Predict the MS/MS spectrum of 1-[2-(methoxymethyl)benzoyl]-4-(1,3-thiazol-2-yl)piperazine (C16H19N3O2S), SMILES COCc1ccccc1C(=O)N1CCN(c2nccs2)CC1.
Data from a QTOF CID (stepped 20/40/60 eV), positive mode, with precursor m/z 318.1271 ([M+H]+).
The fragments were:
318.128 0.05,
286.101 0.09,
160.076 0.03,
154.046 0.02,
153.049 0.09,
149.060 1.00,
119.049 0.32,
91.054 0.42
